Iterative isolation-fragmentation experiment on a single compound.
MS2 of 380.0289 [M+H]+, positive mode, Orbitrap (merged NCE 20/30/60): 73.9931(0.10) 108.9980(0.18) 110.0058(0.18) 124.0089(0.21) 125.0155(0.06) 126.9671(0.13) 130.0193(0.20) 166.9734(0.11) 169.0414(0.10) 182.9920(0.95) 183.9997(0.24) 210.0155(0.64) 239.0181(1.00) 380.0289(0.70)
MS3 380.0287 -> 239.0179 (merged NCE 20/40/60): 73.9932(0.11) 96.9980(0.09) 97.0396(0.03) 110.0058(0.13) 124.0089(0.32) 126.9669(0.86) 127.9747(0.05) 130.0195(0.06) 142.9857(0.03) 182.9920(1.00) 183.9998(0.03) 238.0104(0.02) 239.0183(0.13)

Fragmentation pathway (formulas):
C16H15ClN3O2S2+ -(C7H6ClO)-> C9H9N3OS2+
Composition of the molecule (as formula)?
C16H14ClN3O2S2
2D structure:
Cc1cc(Cl)ccc1OC(C)C(=O)Nc1nnc(-c2cccs2)s1
